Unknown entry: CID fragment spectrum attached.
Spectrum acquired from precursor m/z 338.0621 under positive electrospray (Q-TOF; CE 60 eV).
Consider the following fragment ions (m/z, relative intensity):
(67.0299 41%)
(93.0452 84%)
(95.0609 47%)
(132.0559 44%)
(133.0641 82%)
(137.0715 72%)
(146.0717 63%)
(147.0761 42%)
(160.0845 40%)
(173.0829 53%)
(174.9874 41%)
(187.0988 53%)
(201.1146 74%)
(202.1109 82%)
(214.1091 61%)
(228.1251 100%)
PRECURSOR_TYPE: [M+H]+
Composition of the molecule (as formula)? C13H16BrN5O
Best-matching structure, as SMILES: Cc1nn(-c2cc(N3CCOCC3)ncn2)c(C)c1Br
